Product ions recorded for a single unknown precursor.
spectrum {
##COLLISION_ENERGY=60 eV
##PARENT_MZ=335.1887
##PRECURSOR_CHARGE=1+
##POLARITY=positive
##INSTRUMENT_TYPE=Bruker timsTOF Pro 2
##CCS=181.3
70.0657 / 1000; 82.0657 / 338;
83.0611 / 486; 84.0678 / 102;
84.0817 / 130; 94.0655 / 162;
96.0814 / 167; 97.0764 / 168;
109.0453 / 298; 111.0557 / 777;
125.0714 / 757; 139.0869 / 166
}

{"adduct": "[M+H]+", "formula": "C17H23FN4O2", "smiles": "CN(Cc1ccccc1F)C(=O)CN1CCC2C(C1)NC(=O)N2C"}
